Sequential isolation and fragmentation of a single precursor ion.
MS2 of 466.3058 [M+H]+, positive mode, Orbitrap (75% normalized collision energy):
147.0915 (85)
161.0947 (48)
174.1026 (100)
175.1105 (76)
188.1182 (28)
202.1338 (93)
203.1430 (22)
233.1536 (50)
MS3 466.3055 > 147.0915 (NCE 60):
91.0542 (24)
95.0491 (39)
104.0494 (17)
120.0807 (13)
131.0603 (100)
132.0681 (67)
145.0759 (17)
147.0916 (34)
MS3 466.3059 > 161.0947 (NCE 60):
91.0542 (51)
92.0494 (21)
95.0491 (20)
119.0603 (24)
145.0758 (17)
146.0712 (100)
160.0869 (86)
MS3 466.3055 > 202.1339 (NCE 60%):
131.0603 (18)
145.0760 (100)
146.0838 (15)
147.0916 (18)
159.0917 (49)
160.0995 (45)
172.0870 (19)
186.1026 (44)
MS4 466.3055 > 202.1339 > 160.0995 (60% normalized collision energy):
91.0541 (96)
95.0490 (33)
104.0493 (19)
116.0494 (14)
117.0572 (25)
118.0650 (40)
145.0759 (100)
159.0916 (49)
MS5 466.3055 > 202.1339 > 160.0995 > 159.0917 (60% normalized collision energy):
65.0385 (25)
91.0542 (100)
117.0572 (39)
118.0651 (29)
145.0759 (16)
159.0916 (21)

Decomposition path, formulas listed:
C28H40N3O3+ -(C19H29NO3)-> C9H11N2+
C28H40N3O3+ -(C19H29O3)-> C9H11N3+
C28H40N3O3+ -(C16H24O3)-> C12H16N3+ -(C2H4N)-> C10H12N2+ -(H)-> C10H11N2+
1. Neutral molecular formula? C28H39N3O3
2. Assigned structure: Cc1cc2nc(NCCCO)n(CC(=O)c3cc(C(C)(C)C)c(O)c(C(C)(C)C)c3)c2cc1C
